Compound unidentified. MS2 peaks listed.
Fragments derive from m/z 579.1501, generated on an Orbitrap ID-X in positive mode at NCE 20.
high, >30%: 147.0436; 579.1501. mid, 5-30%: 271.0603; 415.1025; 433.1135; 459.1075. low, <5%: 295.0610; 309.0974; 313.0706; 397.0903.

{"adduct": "[M+H]+", "precursor_ion": "C30H27O12+", "fragments": "459.1075 C26H19O8+, 433.1135 C21H21O10+, 415.1025 C21H19O9+, 313.0706 C17H13O6+, 309.0974 C15H17O7+, 271.0603 C15H11O5+, 147.0436 C9H7O2+", "neutral_losses": "C9H6O2 (a coumaroyl unit) to 433.1135", "formula": "C30H26O12", "name": "Vitexin 2''-O-p-coumarate", "smiles": "O=C(C=Cc1ccc(O)cc1)OC1C(c2c(O)cc(O)c3c(=O)cc(-c4ccc(O)cc4)oc23)OC(CO)C(O)C1O", "reported_from": "Trigonella foenum-graecum"}
